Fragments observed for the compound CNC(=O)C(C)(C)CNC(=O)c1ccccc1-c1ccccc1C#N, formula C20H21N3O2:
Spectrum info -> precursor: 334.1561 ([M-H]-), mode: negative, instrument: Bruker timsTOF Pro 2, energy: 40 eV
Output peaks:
# Dominant
194.061 [C13H8NO-]
# Intermediate
100.076 [C5H10NO-]	259.125 [C18H15N2-]
# Minor
205.053 [C14H7NO-]
Collision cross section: 181.4
